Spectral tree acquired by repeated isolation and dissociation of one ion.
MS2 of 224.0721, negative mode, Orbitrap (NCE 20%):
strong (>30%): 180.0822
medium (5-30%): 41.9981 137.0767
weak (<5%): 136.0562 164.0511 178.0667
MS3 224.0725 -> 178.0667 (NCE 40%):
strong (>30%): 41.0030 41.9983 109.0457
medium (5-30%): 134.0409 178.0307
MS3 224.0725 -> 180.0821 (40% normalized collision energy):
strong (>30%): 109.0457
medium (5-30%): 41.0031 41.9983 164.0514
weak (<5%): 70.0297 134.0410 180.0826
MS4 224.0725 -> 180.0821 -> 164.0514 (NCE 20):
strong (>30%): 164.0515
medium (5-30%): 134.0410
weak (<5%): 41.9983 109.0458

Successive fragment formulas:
C11H11FNO3- -(CH2O2)-> C10H9FNO-
C11H11FNO3- -(CO2)-> C10H11FNO- -(CH4)-> C9H7FNO-
So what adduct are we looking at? [M-H]-
Which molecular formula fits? C11H12FNO3
2D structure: N(C(C)=O)C(C(=O)O)c1ccc(F)c(C)c1
